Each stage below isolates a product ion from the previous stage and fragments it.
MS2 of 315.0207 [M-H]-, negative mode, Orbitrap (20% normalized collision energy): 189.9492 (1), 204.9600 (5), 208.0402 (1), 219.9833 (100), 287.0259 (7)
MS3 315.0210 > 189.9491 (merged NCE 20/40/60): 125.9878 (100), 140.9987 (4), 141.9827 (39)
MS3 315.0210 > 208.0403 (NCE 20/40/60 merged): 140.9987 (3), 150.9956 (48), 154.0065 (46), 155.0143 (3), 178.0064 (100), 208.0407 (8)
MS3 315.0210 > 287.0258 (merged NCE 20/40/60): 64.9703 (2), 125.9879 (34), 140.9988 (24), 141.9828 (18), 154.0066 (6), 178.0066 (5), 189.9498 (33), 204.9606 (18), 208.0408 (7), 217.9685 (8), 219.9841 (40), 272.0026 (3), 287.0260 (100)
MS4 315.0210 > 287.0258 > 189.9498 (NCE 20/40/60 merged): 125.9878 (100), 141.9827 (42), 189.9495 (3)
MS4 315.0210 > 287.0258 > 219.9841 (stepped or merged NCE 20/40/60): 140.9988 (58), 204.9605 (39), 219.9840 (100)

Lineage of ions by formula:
C12H12ClN2O4S- -(C6H9N2O)-> C6H3ClO3S-
C12H12ClN2O4S- -(CO)-> C11H12ClN2O3S- -(C5H9N2)-> C6H3ClO3S-
C12H12ClN2O4S- -(CO)-> C11H12ClN2O3S- -(C4H5N)-> C7H7ClNO3S-
Formula	C12H13ClN2O4S
Smiles	COc1ccc(S(=O)(=O)NCCc2cnoc2)cc1Cl
